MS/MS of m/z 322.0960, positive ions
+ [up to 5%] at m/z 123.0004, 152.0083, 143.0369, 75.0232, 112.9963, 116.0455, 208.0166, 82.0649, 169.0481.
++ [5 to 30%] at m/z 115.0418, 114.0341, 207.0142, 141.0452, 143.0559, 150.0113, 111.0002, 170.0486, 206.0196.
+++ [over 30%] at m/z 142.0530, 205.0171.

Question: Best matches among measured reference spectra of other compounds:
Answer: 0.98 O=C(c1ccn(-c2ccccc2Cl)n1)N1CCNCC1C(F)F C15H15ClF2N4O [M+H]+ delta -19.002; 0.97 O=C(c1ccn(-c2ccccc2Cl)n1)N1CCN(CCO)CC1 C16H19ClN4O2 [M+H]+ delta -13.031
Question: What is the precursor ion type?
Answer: [M+H]+
Question: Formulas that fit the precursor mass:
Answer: C15H16ClN3O3 (+2.2 ppm), C10H17Cl2N7O (+4.9 ppm), C9H17F2NO9 (+4.9 ppm), C15H16ClF4N (-6.3 ppm), C16H19NO2S2 (+9.4 ppm); 68 CHNOPSFCl formulas within 10 ppm
Question: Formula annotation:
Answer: C15H16ClN3O3
Question: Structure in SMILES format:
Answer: O=C(c1ccn(-c2cccc(Cl)c2)n1)N1CC(O)CC1CO
Question: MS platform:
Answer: Bruker timsTOF Pro 2
Question: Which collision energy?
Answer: 60 eV
Question: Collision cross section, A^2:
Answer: 176.4
